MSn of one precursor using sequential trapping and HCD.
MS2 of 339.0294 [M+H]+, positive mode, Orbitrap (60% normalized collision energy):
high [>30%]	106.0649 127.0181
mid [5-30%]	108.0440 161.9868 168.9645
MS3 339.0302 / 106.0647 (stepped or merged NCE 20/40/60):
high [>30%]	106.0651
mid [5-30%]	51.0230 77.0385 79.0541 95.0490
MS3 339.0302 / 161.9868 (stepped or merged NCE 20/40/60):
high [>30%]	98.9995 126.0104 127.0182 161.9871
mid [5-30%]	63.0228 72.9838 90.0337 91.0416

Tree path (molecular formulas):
C15H13Cl2N2O3+, minus C8H5Cl2NO3 gives C7H8N+
C15H13Cl2N2O3+, minus C9H7NO3 gives C6H6Cl2N+
Formula	C15H12Cl2N2O3
Smiles	O=C(O)Cc1ccc(NC(=O)Nc2ccc(Cl)cc2Cl)cc1
